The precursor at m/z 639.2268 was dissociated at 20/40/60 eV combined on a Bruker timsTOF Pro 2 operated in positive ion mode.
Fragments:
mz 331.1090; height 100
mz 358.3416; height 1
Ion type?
[2M+Na]+
What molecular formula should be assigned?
C15H20N2O3S
Best-matching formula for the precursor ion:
C30H40N4NaO6S2+
Write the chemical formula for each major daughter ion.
331.1090 C15H20N2NaO3S+
Note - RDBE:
7
